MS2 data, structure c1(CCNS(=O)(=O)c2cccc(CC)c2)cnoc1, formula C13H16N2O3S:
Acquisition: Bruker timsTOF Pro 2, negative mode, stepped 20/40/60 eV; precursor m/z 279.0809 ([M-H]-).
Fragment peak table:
**>30%** 184.044 [C8H10NO2S-]
**5-30%** 120.082 251.087 [C12H15N2O2S-] 279.081 [C13H15N2O3S-]
**<5%** 78.973 [HNO2S-] 79.981 [H2NO2S-] 105.058
Collision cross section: 161.0
